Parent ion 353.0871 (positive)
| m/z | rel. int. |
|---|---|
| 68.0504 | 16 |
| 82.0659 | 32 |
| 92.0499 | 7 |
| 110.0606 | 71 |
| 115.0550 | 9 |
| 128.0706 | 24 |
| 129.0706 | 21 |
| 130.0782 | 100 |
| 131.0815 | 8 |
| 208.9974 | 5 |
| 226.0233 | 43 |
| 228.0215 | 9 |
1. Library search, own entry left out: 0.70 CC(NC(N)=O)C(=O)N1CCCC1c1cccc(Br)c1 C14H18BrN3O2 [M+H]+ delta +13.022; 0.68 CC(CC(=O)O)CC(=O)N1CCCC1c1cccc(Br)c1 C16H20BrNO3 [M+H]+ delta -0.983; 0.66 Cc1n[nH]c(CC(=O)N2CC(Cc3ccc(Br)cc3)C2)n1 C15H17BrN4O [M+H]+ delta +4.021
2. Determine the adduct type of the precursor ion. [M+H]+
3. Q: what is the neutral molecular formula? C16H21BrN2O2
4. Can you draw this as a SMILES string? Cc1ccc(Br)cc1C1(NC(=O)CC2CNCC2O)CC1
5. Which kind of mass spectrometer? Bruker timsTOF Pro 2
6. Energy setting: 40 eV
7. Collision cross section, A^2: 174.6
